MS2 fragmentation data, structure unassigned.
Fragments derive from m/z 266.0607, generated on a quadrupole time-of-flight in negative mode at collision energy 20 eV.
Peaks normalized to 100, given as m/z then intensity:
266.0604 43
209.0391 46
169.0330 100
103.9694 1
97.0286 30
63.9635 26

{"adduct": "[M-H]-", "formula": "C11H13N3O3S", "groups": "aniline nitrogen, sulfonamide, benzene ring", "smiles": "c1c(C)cccc1CS(=O)(=O)Nc1noc(C)n1"}
